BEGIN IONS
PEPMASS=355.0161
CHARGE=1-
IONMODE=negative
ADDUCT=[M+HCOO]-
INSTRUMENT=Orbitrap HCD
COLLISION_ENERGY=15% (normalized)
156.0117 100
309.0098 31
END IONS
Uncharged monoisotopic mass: 310.0179
Top-ranked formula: C13H11ClN2O3S
Substructures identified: ester, methoxy, urea, benzene ring, thiophene, aryl chloride
Molecular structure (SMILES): COC(=O)c1sccc1NC(=O)Nc1ccc(Cl)cc1
